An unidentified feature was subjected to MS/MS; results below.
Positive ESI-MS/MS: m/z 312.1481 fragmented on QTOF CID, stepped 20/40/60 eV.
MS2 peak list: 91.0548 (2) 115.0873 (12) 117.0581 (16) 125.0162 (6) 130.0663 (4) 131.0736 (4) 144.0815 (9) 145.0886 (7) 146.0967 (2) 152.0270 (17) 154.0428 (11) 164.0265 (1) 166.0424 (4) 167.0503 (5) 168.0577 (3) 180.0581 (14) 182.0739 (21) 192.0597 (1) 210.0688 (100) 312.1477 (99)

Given [M+H]+, one obtains M = 312.1481 - 1.0073 = 311.1408 Da.
Accurate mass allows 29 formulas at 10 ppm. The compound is C15H22ClN3O2 (+2.5 ppm, 6 rings plus double bonds).
Fragment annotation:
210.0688 C11H13ClNO+, loss of C4H10N2O
182.0739 C10H13ClN+, loss of C5H10N2O2
180.0581 C10H11ClN+, loss of C5H12N2O2
154.0428 C8H9ClN+, loss of C7H14N2O2
152.0270 C8H7ClN+, loss of C7H16N2O2
117.0581 C8H7N+, loss of C7H16ClN2O2
115.0873 C5H11N2O+, loss of C10H12ClNO
Q: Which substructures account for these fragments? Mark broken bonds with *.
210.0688 *Cc1cc(Cl)ccc1N1CCOCC1
115.0873 *CNC(=O)CN(C)C
So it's c1(CNC(=O)CN(C)C)cc(Cl)ccc1N1CCOCC1, which fits C15H22ClN3O2.
